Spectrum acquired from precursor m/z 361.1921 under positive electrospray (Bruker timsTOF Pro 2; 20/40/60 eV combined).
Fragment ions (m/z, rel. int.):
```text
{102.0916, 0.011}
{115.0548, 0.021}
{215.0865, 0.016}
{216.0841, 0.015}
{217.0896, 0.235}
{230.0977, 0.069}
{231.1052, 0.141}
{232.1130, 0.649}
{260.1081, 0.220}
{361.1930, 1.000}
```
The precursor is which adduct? [M+H]+. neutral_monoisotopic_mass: 360.1838. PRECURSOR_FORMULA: C23H25N2O2+. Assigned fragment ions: 260.1081 C18H14NO+; 232.1130 C17H14N+; 217.0896 C16H11N+. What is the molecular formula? C23H24N2O2. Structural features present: amide, benzene ring, pyridine. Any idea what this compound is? 2-(2-methyl-4-phenylquinolin-3-yl)-N-[(oxolan-2-yl)methyl]acetamide. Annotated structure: c1ccc2c(-c3ccccc3)c(CC(=O)NCC3CCCO3)c(C)nc2c1.
